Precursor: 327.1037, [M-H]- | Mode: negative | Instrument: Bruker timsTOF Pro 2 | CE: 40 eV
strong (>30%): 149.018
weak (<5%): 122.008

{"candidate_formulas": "C12H25O6PS (+0.1 ppm), C15H16N6OS (+1.1 ppm), C12H23ClFN2O3P (-2.8 ppm), C9H16ClF3N8 (-8.8 ppm); 66 CHNOPSFCl formulas within 10 ppm", "formula": "C15H16N6OS", "smiles": "Cc1nnc(CNC(=O)Nc2nc3ccccc3s2)n1C1CC1", "name": "1-(1,3-benzothiazol-2-yl)-3-[(4-cyclopropyl-5-methyl-4H-1,2,4-triazol-3-yl)methyl]urea"}
